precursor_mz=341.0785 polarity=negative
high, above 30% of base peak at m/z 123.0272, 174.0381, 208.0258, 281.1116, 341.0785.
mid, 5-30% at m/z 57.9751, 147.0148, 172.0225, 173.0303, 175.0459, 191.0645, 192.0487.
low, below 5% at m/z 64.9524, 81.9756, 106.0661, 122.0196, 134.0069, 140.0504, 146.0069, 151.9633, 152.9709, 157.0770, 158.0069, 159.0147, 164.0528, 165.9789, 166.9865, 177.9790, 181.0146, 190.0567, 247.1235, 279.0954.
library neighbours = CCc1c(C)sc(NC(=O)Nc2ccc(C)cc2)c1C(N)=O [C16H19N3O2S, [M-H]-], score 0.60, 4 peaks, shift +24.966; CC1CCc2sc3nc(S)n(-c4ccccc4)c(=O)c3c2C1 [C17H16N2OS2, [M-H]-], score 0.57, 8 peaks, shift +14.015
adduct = [M-H]-
formula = C18H18N2OS2
smiles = Cc1ccc(-n2c(=S)[nH]c3sc4c(c3c2=O)CCCCC4)cc1
instrument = Orbitrap ID-X, MSn scans merged into one pseudo-MS2
collision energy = merged NCE 20/40/60
